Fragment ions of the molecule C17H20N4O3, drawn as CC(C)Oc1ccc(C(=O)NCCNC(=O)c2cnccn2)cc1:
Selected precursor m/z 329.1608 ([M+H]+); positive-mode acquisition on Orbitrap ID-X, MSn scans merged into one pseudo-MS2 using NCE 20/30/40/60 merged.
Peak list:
{65.0384;58 "C5H5+" | 93.0333;4 "C6H5O+" | 111.0439;13 | 121.0282;100 "C7H5O2+" | 121.0392;19 "C6H5N2O+" | 149.0820;4 "C7H9N4+" | 163.0752;74 "C10H11O2+" | 329.1576;4}
